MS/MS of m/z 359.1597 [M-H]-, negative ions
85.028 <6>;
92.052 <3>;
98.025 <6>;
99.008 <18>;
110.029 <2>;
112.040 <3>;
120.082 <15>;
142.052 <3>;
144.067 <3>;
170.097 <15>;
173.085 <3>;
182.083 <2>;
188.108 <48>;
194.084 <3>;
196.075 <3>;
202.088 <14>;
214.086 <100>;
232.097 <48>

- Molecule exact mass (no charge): 360.1685
- Give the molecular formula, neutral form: C19H24N2O5
- Top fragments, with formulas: 214.086 C13H12NO2-, 188.108 C12H14NO-, 99.008 C4H3O3-
- Which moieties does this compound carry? carboxylic acid, amide, lactam, benzene ring, morpholine
- Which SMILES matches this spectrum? Cc1cccc(N2CC(C(=O)N3CCOC(CC(=O)O)C3)CC2=O)c1C
- Instrument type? Bruker timsTOF Pro 2
- Collision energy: 40 eV
- Collision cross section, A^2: 199.3
